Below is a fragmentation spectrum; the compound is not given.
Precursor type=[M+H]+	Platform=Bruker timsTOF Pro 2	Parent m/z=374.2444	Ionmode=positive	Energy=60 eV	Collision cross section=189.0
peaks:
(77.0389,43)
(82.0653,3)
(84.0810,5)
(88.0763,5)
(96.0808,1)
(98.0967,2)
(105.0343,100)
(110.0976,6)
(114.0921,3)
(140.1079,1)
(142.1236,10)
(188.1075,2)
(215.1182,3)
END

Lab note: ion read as [M+H]+, so M = 374.2444 - 1.0073 = 373.2371 Da.
Mass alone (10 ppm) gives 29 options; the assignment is C21H31N3O3, error +1.6 ppm, RDBE 8.
Product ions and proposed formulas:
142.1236 C8H16NO+, loss of C13H16N2O2
110.0976 C7H12N+, loss of C14H20N2O3
105.0343 C7H5O+, loss of C14H27N3O2; benzoyl
84.0810 C5H10N+, loss of C16H22N2O3; tetrahydropyridinium (piperidine type)
77.0389 C6H5+, loss of C15H27N3O3; phenyl
Substructures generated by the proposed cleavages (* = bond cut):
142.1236 *C1CCN(CCOC)CC1
110.0976 *CCN1CCC(*)CC1
105.0343 *C(=O)c1ccccc1
77.0389 *c1ccccc1
Our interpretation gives 1-benzoyl-N-[1-(2-methoxyethyl)piperidin-4-yl]piperidine-3-carboxamide (C21H31N3O3): COCCN1CCC(NC(=O)C2CCCN(C(=O)c3ccccc3)C2)CC1
